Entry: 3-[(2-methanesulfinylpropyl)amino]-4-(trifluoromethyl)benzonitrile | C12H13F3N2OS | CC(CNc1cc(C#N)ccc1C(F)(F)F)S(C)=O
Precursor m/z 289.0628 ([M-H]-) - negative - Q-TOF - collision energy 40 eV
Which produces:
<peaks>
185.0517; 999 C11H6FN2-
165.0454; 497
225.0642; 350 C11H8F3N2-
170.0221; 335 C8H3F3N-
183.0167; 301 C8H2F3N2-
155.0612; 181 C10H7N2-
158.0410; 151
205.0576; 133 C11H7F2N2-
68.9956; 109 CF3-
184.0263; 63
115.0299; 53 C7H3N2-
183.0227; 50
151.0285; 50
74.9904; 26 C2H3OS-
209.0331; 26 C10H4F3N2-
141.0433; 24
</peaks>
